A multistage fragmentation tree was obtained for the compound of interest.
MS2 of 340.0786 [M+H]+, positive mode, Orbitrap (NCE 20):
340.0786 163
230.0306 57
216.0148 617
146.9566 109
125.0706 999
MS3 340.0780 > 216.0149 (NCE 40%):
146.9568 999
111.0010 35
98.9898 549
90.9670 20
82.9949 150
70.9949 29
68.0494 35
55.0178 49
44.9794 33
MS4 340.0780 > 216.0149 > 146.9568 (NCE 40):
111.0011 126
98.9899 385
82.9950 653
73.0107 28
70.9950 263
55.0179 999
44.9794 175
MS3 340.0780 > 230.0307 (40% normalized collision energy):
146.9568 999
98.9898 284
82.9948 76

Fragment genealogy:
C14H18N3O3S2+ -(C6H8N2O)-> C8H10NO2S2+ -(C4H7N)-> C4H3O2S2+
State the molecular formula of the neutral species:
C14H17N3O3S2
Report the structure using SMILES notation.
S(=O)(=O)(c1cccs1)N1CCC(Oc2nc(C)cc(C)n2)C1
